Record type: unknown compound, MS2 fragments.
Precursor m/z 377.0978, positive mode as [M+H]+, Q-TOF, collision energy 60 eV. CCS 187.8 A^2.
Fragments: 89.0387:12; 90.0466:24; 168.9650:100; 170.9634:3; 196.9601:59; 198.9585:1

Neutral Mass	376.0899
Precursor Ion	C17H22BrN4O+
Formula	C17H21BrN4O
Rdbe	9
Name	7-(4-bromo-3-methylbenzoyl)-3-(2-methylpropyl)-5H,6H,7H,8H-[1,2,4]triazolo[4,3-a]pyrazine
Smiles	CC(C)Cc1nnc2n1CCN(C(=O)c1ccc(Br)c(C)c1)C2
